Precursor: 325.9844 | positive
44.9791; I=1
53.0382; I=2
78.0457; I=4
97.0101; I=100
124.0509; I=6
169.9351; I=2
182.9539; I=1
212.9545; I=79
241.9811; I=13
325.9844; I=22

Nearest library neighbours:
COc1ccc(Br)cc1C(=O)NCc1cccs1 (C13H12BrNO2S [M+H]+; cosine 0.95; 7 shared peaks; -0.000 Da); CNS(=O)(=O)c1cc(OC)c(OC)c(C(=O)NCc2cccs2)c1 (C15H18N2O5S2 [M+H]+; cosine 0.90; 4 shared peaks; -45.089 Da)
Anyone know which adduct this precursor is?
[M+H]+
Enter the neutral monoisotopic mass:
324.9772
Which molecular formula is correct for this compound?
C13H12BrNO2S
Major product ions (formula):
241.9811 C9H9BrNO2+, 212.9545 C8H6BrO2+, 97.0101 C5H5S+, 78.0457 C6H6+
Structure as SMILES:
c1c(OC)ccc(Br)c1C(=O)NCc1ccsc1
Name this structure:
2-bromo-5-methoxy-N-(thiophen-3-ylmethyl)benzamide
MS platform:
Orbitrap ID-X
CE:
NCE 15/20/60 merged
